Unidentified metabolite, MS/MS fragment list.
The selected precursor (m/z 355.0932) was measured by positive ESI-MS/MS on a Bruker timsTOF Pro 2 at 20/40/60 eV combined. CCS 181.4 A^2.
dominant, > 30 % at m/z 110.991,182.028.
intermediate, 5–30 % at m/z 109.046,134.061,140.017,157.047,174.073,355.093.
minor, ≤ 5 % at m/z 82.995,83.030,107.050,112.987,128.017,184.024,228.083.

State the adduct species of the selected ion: [M+H]+. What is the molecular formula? C16H16F2N2O3S. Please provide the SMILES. c1cccc(OC(F)F)c1CNC(=O)CCNC(=O)c1ccsc1. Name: N-{[2-(difluoromethoxy)phenyl]methyl}-3-[(thiophen-3-yl)formamido]propanamide.
